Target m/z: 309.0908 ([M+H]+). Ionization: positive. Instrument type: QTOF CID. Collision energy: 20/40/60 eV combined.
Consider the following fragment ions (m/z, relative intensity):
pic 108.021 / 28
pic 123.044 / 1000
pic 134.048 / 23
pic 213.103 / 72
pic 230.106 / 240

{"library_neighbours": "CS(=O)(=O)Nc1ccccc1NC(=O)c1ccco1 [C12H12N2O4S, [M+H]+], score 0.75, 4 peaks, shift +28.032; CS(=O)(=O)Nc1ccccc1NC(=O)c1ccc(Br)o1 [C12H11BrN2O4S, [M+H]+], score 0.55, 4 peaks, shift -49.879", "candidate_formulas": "C14H16N2O4S (+1.4 ppm), C9H11F3N6O3 (-3.1 ppm), C16H18Cl2N2 (-3.8 ppm); 63 CHNOPSFCl formulas within 10 ppm", "formula": "C14H16N2O4S", "precursor_ion": "C14H17N2O4S+", "smiles": "CCc1ccc(C(=O)Nc2ccccc2NS(C)(=O)=O)o1"}
